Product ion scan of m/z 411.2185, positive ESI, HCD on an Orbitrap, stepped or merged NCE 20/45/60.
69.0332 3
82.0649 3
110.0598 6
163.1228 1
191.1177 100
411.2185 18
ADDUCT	[M+H]+
NEUTRAL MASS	410.2118
CANDIDATE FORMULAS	C23H27FN4O2 (-1.4 ppm), C26H34S2 (+2.5 ppm), C16H27FN10S (-3.1 ppm); 41 CHNOPSFCl formulas within 5 ppm
FORMULA	C23H27FN4O2
PRECURSOR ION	C23H28FN4O2+
FRAGMENTS	191.1177 C11H15N2O+
RDBE	12
CLASS	Organoheterocyclic compounds / Pyridopyrimidines
SMILES	Cc1nc2n(c(=O)c1CCN1CCC(c3noc4cc(F)ccc34)CC1)CCCC2
NAME	risperidone
